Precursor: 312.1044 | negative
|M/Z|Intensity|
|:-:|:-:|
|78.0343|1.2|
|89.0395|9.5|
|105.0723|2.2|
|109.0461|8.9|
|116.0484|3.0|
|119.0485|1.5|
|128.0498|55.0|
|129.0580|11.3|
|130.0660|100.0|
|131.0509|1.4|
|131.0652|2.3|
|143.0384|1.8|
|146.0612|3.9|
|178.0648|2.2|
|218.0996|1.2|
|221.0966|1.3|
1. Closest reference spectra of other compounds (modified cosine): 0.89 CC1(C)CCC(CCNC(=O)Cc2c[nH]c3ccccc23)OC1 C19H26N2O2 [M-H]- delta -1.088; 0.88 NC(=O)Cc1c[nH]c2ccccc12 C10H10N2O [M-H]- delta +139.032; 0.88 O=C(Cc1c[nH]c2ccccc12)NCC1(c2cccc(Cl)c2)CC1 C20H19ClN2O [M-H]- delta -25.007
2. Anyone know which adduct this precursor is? [M-H]-
3. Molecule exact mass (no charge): 313.1114
4. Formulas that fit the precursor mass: C18H16FNO3 (+0.8 ppm), C14H15N7S (+2.3 ppm), C15H17F2NO4 (-2.8 ppm), C10H20FN3O5S (+2.9 ppm), C18H19NO2S (-6.3 ppm); 44 CHNOPSFCl formulas within 10 ppm
5. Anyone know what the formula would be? C18H16FNO3
6. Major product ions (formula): 130.0660 C9H8N-; 129.0580 C9H7N-; 128.0498 C9H6N-
7. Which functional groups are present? carboxylic acid, amide, benzene ring
8. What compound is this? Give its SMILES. O=C(O)c1ccc2c(c1)CCN(C(=O)c1ccc(CF)cc1)C2
9. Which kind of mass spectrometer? Bruker timsTOF Pro 2
10. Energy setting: 60 eV
11. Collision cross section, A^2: 187.2
